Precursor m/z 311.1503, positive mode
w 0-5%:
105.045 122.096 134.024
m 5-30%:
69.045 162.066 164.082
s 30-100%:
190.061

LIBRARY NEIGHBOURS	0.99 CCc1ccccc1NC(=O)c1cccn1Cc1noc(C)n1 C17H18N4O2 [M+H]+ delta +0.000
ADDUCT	[M+H]+
NEUTRAL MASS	310.1430
FORMULA	C17H18N4O2
FRAGMENTS	190.061 C9H8N3O2+; 164.082 C8H10N3O+; 162.066 C8H8N3O+; 105.045 C6H5N2+; 69.045 C3H5N2+
SMILES	Cc1cc(C)cc(NC(=O)c2cccn2Cc2noc(C)n2)c1
INSTRUMENT	Orbitrap ID-X
COLLISION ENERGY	NCE 20%
